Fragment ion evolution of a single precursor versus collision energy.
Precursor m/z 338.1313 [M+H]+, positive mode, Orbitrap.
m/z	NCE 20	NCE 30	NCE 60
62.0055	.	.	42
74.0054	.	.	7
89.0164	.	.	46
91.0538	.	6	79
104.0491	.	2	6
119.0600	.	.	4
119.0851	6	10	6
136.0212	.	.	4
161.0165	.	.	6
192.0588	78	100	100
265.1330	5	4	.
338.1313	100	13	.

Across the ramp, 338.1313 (C19H20N3OS+) is the base peak at the low end and 192.0588 (C9H10N3S+) at the high end.
FRAGMENTS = 192.0588 C9H10N3S+; 119.0851 C9H11+; 91.0538 C7H7+
FORMULA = C19H19N3OS
SMILES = CCC(C(=O)N(C)c1nnc(-c2ccccc2)s1)c1ccccc1
